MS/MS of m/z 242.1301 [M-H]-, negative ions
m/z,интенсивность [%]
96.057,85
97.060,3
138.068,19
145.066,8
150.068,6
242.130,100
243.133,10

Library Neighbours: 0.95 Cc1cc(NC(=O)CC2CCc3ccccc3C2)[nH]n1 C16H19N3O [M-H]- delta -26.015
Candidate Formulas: C6H19ClFN7 (-0.3 ppm), C14H17N3O (+0.9 ppm), C11H18FN3O2 (-3.8 ppm), C9H17F4N3 (+6.2 ppm), C7H14FN9 (+7.2 ppm); 8 CHNOPSFCl formulas within 10 ppm
Formula: C14H17N3O
Smiles: O=C(CCCc1ccccc1)Nc1cc(C)n[nH]1
Instrument: Bruker timsTOF Pro 2
Collision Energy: 20 eV
Ccs: 163.6
